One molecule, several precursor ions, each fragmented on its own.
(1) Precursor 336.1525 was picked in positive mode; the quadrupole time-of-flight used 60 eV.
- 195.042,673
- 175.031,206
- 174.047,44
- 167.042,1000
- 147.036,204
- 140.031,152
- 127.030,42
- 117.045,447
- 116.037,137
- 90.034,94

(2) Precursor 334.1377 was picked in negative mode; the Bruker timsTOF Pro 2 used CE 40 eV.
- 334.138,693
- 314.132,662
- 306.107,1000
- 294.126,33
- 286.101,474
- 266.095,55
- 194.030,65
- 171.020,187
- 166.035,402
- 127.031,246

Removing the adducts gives 335.1452 from 336.1525 as [M+H]+, 335.1450 from 334.1377 as [M-H]-.
Formula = C17H19F2N3O2
Fragments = from the [M-H]- precursor, 314.132 C17H17FN3O2-; 306.107 C15H14F2N3O2-; 286.101 C15H13FN3O2-; 166.035 C8H4F2N2-; 127.031 C8H3N2-
Smiles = O=C(c1ccc2[nH]c(C(F)F)nc2c1)N1CCOCC1C1CCC1
